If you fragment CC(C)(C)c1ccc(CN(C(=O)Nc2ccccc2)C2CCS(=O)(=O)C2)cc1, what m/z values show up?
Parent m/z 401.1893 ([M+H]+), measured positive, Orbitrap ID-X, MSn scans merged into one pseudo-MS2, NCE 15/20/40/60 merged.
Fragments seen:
peak_mz = [65.0385,91.0542,105.0697,115.0542,117.0698,119.0854,132.0932,147.1166]
intensity = [8,27,21,24,79,26,34,100]
